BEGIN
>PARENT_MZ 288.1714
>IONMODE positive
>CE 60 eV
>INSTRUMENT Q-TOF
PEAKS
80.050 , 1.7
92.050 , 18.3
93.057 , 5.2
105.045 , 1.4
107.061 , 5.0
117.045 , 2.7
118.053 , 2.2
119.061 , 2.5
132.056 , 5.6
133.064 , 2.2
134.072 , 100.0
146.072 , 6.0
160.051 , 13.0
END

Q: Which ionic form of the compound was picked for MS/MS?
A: [M+H]+
Q: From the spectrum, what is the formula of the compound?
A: C16H21N3O2
Q: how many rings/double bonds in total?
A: 8
Q: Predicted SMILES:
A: c1(NC(=O)CCOC)nc2ccccc2n1C1CCCC1
Q: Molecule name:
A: N-(1-cyclopentyl-1H-1,3-benzodiazol-2-yl)-3-methoxypropanamide
